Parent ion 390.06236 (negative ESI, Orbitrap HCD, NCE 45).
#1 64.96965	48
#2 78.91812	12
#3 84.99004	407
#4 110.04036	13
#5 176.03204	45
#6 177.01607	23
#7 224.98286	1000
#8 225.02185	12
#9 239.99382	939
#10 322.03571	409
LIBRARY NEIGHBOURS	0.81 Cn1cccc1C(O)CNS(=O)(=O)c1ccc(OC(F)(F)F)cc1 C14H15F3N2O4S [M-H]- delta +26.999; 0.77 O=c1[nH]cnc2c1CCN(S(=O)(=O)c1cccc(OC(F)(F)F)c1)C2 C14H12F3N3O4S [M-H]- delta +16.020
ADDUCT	[M-H]-
CANDIDATE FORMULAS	C16H16F3NO5S (-1.3 ppm), C21H17Cl2F2N (-2.5 ppm), C11H19F2N3O6S2 (+3.3 ppm), C15H22NO5PS2 (+4.9 ppm); 89 CHNOPSFCl formulas within 5 ppm
FORMULA	C16H16F3NO5S
FRAGMENTS	84.99004 CF3O-, 64.96965 HO2S-
RDBE	8
GROUPS	alcohol, sulfonamide, benzene ring, furan, trifluoromethyl
SMILES	C(NS(=O)(=O)c1ccc(OC(F)(F)F)cc1)C(O)(c1ccco1)C1CC1
